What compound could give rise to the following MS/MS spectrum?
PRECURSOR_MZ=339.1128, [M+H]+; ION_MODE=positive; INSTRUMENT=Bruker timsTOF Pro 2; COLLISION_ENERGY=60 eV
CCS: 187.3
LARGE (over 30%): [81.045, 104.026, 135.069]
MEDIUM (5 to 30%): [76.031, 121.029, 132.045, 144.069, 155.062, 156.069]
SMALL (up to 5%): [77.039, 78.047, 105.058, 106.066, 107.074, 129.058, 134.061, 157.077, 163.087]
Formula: C14H18N4O4S
Smiles: CON(C)S(=O)(=O)c1ccc(C(=O)N(C)Cc2ncc[nH]2)cc1
Name: N-[(1H-imidazol-2-yl)methyl]-4-[methoxy(methyl)sulfamoyl]-N-methylbenzamide
